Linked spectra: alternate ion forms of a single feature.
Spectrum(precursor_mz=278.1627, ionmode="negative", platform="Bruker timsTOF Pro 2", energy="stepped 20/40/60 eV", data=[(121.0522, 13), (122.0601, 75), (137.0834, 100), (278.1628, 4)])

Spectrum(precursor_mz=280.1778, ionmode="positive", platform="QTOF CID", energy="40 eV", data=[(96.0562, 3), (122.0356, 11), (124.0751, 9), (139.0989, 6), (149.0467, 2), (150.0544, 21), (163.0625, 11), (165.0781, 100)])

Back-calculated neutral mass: 279.1700 from 278.1627 as [M-H]-; 279.1705 from 280.1778 as [M+H]+.
Q: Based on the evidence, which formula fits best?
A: C13H21N5O2
Q: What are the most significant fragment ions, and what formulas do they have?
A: from the [M+H]+ precursor, 165.0781 C7H9N4O+; 163.0625 C7H7N4O+; 139.0989 C6H11N4+; 124.0751 C7H10NO+; 122.0356 C5H4N3O+
Q: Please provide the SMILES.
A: COCC1(NC(=O)Nc2cnc(N(C)C)nc2)CCC1
